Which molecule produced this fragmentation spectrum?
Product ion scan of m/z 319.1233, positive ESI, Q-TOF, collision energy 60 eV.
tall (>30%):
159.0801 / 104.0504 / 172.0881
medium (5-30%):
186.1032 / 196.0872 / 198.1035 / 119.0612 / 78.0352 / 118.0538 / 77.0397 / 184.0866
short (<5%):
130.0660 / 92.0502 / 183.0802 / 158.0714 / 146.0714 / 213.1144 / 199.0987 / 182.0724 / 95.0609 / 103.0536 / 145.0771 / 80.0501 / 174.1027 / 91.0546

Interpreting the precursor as [M+H]+ gives M = 319.1233 - 1.0073, i.e. 318.1160 Da.
10 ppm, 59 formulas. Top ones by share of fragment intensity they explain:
C10H13F3N8O -1.3 ppm, 100%
C13H12F2N8 +2.3 ppm, 100%
C15H18N4O2S +3.1 ppm, 100%
Coverage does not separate C15H18N4O2S from C13H12F2N8; the formula is C15H18N4O2S (+3.1 ppm, RDBE 9).
Fragment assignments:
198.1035 C12H12N3+, loss of C3H7NO2S
196.0872 C12H10N3+, loss of C3H9NO2S
186.1032 C11H12N3+, loss of C4H7NO2S
172.0881 C10H10N3+, loss of C5H9NO2S
77.0397 C6H5+, loss of C9H14N4O2S; phenyl
Correct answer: C1Cc2nnc(-c3ccccc3)n2CC1NS(=O)(=O)C1CC1 with formula C15H18N4O2S
